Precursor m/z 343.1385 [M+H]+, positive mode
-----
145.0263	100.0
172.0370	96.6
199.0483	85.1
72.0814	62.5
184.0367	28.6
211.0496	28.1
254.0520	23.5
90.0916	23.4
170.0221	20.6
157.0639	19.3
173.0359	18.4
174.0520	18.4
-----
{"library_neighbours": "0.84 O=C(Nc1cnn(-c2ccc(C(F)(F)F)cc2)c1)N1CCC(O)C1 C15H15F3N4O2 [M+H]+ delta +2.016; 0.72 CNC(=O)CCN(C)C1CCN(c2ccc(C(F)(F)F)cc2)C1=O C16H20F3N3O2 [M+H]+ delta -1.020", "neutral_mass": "342.1304", "candidate_formulas": "C12H27ClN4OS2 (-0.8 ppm), C15H17F3N4O2 (+2.5 ppm), C12H21ClF6N2 (+4.3 ppm), C12H24ClFN4O2S (+5.8 ppm); 68 CHNOPSFCl formulas within 10 ppm", "formula": "C15H17F3N4O2", "fragments": "145.0263 C7H4F3+; 90.0916 C4H12NO+; 72.0814 C4H10N+", "smiles": "N(C(=O)N(C)C(C)CO)c1cnn(-c2ccc(C(F)(F)F)cc2)c1", "instrument": "Bruker timsTOF Pro 2", "collision_energy": "60 eV", "ccs": "185.4"}
